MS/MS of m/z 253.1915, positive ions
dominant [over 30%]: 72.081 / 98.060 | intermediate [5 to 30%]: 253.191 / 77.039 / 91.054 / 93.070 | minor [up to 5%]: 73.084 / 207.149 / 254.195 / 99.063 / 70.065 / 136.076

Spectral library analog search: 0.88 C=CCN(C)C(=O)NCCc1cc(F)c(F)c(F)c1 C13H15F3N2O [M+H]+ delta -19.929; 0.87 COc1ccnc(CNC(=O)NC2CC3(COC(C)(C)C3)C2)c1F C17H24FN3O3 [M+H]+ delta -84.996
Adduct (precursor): [M+H]+
Uncharged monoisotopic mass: 252.1838
Which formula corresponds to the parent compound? C14H24N2O2
Major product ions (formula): 98.060 C5H8NO+, 77.039 C6H5+, 72.081 C4H10N+
Compound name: 3-cyclopropyl-1-{3-ethoxyspiro[3.3]heptan-1-yl}-3-methylurea
Please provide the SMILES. C1CC1N(C)C(=O)NC1CC(OCC)C12CCC2
Instrument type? Bruker timsTOF Pro 2
Which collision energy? 20/40/60 eV combined
Collision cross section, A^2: 157.8
